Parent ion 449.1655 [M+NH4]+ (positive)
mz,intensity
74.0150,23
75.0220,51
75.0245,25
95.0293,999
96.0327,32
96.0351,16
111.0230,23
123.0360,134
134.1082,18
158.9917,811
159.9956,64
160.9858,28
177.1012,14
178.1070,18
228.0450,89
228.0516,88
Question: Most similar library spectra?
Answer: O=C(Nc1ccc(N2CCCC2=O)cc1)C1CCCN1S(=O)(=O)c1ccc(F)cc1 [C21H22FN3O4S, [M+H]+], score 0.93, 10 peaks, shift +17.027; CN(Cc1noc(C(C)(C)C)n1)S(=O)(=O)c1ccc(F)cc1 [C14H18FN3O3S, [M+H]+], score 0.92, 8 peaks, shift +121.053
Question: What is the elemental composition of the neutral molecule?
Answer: C21H22FN3O4S
Question: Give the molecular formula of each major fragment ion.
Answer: 158.9917 C6H4FO2S+; 95.0293 C6H4F+; 75.0220 C6H3+
Question: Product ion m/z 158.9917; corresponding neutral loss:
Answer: C15H22N4O2
Question: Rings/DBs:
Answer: 12
Question: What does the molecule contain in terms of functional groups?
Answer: amide, lactam, sulfonamide, benzene ring, pyrrolidine, aryl fluoride
Question: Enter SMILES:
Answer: O=C(Nc1cccc(N2CCCC2=O)c1)C1CCCN1S(=O)(=O)c1ccc(F)cc1
Question: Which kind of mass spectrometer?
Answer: Bruker timsTOF Pro 2
Question: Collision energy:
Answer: 60 eV
Question: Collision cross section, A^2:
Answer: 203.8
